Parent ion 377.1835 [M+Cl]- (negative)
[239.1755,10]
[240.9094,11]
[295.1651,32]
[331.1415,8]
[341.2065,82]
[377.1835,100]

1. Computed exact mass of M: 342.2155
2. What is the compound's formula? C17H30N2O5
3. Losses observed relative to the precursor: ClH (hydrogen chloride) to 341.2065
4. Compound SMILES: CCOC(=O)C1OC1C(=O)NC(CC(C)C)C(=O)NCCC(C)C
5. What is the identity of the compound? Aloxistatin
6. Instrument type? Orbitrap ID-X
7. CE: 15% (normalized)
